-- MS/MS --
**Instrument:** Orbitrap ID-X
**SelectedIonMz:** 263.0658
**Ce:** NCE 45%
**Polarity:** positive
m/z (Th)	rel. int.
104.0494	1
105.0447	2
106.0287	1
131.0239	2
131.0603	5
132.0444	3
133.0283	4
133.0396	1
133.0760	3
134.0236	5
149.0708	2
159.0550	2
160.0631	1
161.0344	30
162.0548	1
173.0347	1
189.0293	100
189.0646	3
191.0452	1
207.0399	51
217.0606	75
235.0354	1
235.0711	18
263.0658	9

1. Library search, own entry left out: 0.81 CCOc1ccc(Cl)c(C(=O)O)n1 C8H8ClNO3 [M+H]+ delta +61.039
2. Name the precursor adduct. [M+H]+
3. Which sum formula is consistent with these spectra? C12H10N2O5
4. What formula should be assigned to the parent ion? C12H11N2O5+
5. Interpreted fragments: 217.0606 C11H9N2O3+, 207.0399 C9H7N2O4+, 189.0293 C9H5N2O3+
6. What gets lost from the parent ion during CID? CH2O2 (formic acid (or H2O + CO)) to 217.0606
7. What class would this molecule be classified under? Benzodiazines
8. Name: cinoxacin
9. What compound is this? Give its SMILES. CCn1nc(C(=O)O)c(=O)c2cc3c(cc21)OCO3
